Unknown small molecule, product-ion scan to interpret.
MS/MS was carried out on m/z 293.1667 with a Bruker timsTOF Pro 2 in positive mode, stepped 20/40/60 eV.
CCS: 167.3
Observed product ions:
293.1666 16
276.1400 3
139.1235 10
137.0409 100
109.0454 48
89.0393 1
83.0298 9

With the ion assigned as [M+H]+, the free molecule has mass 293.1667 - 1.0073 = 292.1594.
We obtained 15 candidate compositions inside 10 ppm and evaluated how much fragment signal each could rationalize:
C9H21FN8S +0.1 ppm, 41%
C13H22F2N2O3 -1.5 ppm, 71%
C16H21FN2O2 +2.5 ppm, 100%
C11H22ClFN6 +5.4 ppm, 71%
C9H18F2N8O +7.7 ppm, 41%
C16H21FN2O2 accounts for the largest share of fragment intensity and is selected (+2.5 ppm, RDBE 7).
The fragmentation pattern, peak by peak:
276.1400 C16H19FNO2+, loss of ammonia (H3N)
139.1235 C8H15N2+, loss of C8H7FO2
137.0409 C8H6FO+, loss of C8H16N2O
109.0454 C7H6F+, loss of C9H16N2O2; fluorobenzyl
Give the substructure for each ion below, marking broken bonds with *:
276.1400 *C(=O)CC1CCCN(C(=O)c2ccc(C)c(F)c2)CC1
137.0409 *C(=O)c1ccc(C)c(F)c1
109.0454 *c1ccc(C)c(F)c1
The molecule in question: 2-[1-(3-fluoro-4-methylbenzoyl)azepan-4-yl]acetamide (C16H21FN2O2), SMILES Cc1ccc(C(=O)N2CCCC(CC(N)=O)CC2)cc1F.
